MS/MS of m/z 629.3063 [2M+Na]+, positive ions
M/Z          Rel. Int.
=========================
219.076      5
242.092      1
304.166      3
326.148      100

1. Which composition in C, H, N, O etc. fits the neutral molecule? C16H21N3O3
2. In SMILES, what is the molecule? CC(=O)Nc1cc(NC(C)=O)cc(C(=O)N2CCCCC2)c1
3. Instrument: Bruker timsTOF Pro 2
4. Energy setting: 60 eV
5. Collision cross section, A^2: 242.4
